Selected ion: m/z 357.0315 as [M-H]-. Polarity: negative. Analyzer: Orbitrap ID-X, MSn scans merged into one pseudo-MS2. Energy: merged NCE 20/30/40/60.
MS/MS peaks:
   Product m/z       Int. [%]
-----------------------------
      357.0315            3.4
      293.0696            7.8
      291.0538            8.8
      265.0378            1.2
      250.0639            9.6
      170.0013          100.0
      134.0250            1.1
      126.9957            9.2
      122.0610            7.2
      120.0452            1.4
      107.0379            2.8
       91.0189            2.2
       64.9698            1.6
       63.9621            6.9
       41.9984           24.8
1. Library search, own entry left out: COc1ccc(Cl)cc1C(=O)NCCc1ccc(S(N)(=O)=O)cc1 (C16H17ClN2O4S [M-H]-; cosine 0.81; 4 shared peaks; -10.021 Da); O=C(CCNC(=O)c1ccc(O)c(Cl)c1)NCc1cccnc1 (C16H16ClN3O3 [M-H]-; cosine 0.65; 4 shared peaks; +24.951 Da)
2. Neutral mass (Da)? 358.0390
3. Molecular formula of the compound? C14H15ClN2O5S
4. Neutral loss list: O2S (sulfur dioxide) to 293.0696
5. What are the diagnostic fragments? 41.9984 = cyanate
6. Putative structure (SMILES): NC(=O)C1CCS(=O)(=O)C12CN(C(=O)c1ccc(Cl)c(O)c1)C2
